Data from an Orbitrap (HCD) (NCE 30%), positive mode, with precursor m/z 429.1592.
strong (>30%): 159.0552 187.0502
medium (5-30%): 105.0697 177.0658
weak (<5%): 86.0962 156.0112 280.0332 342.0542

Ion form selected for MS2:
[M+H]+
Monoisotopic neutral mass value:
428.1518
Annotated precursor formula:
C21H25N4O4S+
Main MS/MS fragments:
187.0502 C10H7N2O2+, 159.0552 C9H7N2O+, 156.0112 C6H6NO2S+, 86.0962 C5H12N+
What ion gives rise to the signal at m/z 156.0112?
C6H6NO2S+
Interpret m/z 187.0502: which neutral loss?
C11H18N2O2S
Determine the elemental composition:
C21H24N4O4S
Rings/DBs:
12
Please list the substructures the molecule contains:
amide, sulfonamide, benzene ring, pyrimidine
Identify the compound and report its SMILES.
CCCCN(C)S(=O)(=O)c1ccc(NC(=O)Cn2cnc3ccccc3c2=O)cc1
